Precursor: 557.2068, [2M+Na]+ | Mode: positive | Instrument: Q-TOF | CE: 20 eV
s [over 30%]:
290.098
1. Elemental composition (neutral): C11H16F3NO3
